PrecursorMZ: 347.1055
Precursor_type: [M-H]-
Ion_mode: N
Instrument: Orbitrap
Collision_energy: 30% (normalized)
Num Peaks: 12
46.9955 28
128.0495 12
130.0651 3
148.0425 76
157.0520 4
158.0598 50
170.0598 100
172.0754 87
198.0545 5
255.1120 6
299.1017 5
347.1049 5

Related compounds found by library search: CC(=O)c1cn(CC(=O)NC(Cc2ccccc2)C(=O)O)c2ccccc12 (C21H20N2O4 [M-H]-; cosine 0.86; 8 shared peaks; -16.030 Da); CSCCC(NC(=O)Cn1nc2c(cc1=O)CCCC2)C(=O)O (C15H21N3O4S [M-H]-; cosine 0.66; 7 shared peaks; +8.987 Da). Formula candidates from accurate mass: C12H20F4N2O3S (-0.9 ppm), C16H23F2O2PS (+1.0 ppm), C14H22Cl2N4O2 (+2.3 ppm), C17H20N2O4S (-4.6 ppm); 46 CHNOPSFCl formulas within 5 ppm. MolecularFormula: C17H20N2O4S. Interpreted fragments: 172.0754 C11H10NO-; 170.0598 C11H8NO-; 158.0598 C10H8NO-; 148.0425 C5H10NO2S-; 46.9955 CH3S-. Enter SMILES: CSCCC(NC(=O)Cn1cc(C(C)=O)c2ccccc21)C(=O)O. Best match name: EiM08-11071.
